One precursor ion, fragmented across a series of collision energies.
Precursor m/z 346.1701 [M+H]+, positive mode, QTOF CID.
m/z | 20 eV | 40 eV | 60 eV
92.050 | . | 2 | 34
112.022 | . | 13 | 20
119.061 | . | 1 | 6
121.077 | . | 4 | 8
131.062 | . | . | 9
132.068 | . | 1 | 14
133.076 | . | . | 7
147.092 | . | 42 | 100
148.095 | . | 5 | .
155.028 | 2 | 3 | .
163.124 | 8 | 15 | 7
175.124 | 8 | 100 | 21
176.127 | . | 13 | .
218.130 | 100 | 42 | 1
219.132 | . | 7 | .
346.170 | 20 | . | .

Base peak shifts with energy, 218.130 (C12H16N3O+) first, then 147.092 (C9H11N2+) at the top of the ramp.
FORMULA	C17H23N5OS
SMILES	CC(NC(=O)NCc1cccnc1N1CCCCC1)c1nccs1
NAME	1-{[2-(piperidin-1-yl)pyridin-3-yl]methyl}-3-[1-(1,3-thiazol-2-yl)ethyl]urea
